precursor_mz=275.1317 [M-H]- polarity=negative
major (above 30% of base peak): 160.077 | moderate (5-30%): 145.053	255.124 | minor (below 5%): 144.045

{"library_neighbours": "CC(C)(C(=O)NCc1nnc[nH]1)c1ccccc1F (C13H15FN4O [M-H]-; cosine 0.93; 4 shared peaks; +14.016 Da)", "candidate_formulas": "C14H17FN4O (+1.2 ppm), C11H18F2N4O2 (-2.9 ppm), C17H16N4 (+5.4 ppm); 16 CHNOPSFCl formulas within 10 ppm", "formula": "C14H17FN4O", "fragments": "255.124 C14H15N4O-, 160.077 C10H10NO-", "neutral_losses": "FH (hydrogen fluoride) to 255.124", "smiles": "Cc1nc(CNC(=O)C(C)(C)c2ccccc2F)n[nH]1", "instrument": "Bruker timsTOF Pro 2", "collision_energy": "20/40/60 eV combined", "ccs": "169.9"}
